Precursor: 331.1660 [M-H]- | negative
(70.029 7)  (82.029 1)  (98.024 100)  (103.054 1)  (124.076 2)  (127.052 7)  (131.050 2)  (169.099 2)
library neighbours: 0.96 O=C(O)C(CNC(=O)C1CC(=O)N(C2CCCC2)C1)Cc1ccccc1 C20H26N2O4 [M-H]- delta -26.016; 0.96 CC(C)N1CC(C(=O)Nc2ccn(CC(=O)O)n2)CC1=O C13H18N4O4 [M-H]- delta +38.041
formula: C18H24N2O4
name: 2-benzyl-3-{[5-oxo-1-(propan-2-yl)pyrrolidin-3-yl]formamido}propanoic acid
smiles: CC(C)N1CC(C(=O)NCC(Cc2ccccc2)C(=O)O)CC1=O
instrument: Bruker timsTOF Pro 2
collision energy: 60 eV
ccs: 188.6
